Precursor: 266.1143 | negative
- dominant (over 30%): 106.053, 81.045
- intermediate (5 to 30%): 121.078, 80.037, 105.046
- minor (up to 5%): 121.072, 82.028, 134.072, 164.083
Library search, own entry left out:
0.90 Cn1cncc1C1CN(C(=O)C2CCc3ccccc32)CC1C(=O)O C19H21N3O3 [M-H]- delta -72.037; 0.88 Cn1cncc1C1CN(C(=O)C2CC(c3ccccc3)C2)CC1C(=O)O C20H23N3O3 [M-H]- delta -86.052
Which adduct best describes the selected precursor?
[M-H]-
Which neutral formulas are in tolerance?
C12H17N3O4 (-1.2 ppm), C9H18FN3O5 (-5.5 ppm), C15H16F3N (-7.1 ppm), C10H22NO5P (-7.4 ppm); 16 CHNOPSFCl formulas within 10 ppm
What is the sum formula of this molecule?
C12H17N3O4
Write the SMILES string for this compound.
COCCN1C(=O)CC(C(=O)O)C1c1nccn1C
Instrument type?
Bruker timsTOF Pro 2
Energy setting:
40 eV
Collision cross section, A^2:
173.7
